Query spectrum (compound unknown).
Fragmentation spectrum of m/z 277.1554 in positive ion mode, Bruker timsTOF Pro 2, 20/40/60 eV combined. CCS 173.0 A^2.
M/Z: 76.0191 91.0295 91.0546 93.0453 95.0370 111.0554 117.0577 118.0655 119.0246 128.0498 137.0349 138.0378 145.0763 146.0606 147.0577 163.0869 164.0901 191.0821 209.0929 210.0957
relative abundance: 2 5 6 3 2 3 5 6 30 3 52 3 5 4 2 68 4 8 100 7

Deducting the [M+H]+ adduct from the precursor gives 277.1554 - 1.0073 = 276.1481 Da.
Candidate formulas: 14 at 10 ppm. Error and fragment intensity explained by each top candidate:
C8H20N8OS +0.2 ppm, 37%
C15H20N2O3 +2.6 ppm, 94%
C13H22F2N2S +3.4 ppm, 35%
C13H17FN6 -6.3 ppm, 10%
C8H17FN8O2 +8.2 ppm, 35%
m/z 145.0763 is explained by C15H20N2O3 as C9H9N2+; no subformula of C8H20N8OS matches it.
Preferred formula C15H20N2O3 -- +2.6 ppm, RDBE 7, strongest fragment support.
Diagnostic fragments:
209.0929 C10H13N2O3+, loss of C5H8
191.0821 C10H11N2O2+, loss of C5H10O
163.0869 C9H11N2O+, loss of C6H10O2
145.0763 C9H9N2+, loss of C6H12O3
137.0349 C6H5N2O2+, loss of C9H16O
119.0246 C6H3N2O+, loss of C9H18O2
118.0655 C8H8N+, loss of C7H13NO3
117.0577 C8H7N+, loss of C7H14NO3
91.0295 C5H3N2+, loss of C10H18O3
Taken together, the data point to N-[6-(cyclopentyloxy)pyridin-3-yl]-2-cyclopropyl-2-hydroxyacetamide (C15H20N2O3; O=C(Nc1ccc(OC2CCCC2)nc1)C(O)C1CC1).
